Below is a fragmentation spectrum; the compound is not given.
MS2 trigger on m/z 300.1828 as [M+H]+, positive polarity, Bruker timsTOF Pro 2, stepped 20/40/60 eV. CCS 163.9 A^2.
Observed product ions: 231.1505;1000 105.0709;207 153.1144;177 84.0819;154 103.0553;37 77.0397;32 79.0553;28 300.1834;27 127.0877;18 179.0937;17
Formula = C16H21N5O
Smiles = O=C(NCCc1ccccc1)N1CCCC1Cn1cncn1
